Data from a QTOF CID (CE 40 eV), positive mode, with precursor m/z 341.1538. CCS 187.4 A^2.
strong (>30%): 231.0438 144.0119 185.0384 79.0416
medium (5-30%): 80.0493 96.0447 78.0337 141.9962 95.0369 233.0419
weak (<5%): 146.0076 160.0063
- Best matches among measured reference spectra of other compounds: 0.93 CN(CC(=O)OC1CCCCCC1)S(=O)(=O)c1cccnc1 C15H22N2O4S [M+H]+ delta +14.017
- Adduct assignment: [M+H]+
- Formula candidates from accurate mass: C16H24N2O4S (+2.5 ppm), C12H24N2O9 (-4.9 ppm), C15H27Cl2FN2O (-5.7 ppm), C13H22F2N2O6 (+5.7 ppm), C12H17F5N6 (+8.9 ppm); 59 CHNOPSFCl formulas within 10 ppm
- Which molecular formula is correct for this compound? C16H24N2O4S
- Determine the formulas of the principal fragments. 144.0119 C5H6NO2S+; 96.0447 C5H6NO+; 80.0493 C5H6N+; 79.0416 C5H5N+; 78.0337 C5H4N+
- Which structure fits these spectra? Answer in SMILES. c1cncc(S(=O)(=O)N(C)CC(=O)OC2CCCCCCC2)c1
- Proper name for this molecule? cyclooctyl 2-(N-methylpyridine-3-sulfonamido)acetate
